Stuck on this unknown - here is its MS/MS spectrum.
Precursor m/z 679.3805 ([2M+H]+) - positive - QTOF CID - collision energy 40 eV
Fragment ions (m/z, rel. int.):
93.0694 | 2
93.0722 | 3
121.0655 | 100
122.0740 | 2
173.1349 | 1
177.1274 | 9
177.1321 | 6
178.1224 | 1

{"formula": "C18H29NO3S", "smiles": "CC(NCC1CCS(=O)(=O)CC1)c1ccc(OC(C)(C)C)cc1"}
